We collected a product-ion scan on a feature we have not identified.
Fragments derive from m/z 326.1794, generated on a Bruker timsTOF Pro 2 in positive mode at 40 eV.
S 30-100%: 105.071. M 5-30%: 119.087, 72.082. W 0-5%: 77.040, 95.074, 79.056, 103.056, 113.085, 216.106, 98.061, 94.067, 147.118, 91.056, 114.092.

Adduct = [M+H]+
Diagnostic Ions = 77.040 = phenyl
Formula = C17H27NO3S
Smiles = Cc1ccccc1C(C)(C)CNC(=O)CS(=O)(=O)CC(C)C
Name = N-[2-methyl-2-(2-methylphenyl)propyl]-2-(2-methylpropanesulfonyl)acetamide
